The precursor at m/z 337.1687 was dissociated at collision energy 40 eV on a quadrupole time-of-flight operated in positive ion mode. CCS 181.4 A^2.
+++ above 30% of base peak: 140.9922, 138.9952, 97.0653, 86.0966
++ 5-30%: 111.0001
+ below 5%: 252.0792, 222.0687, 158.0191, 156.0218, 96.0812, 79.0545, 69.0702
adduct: [M+H]+
candidate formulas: C18H25ClN2O2 (+2.9 ppm), C24H20N2 (-3.6 ppm), C19H28OS2 (+9.7 ppm); 43 CHNOPSFCl formulas within 10 ppm
formula: C18H25ClN2O2
smiles: C1COCCC1(CNC(=O)c1ccc(Cl)cc1)N1CCCCC1
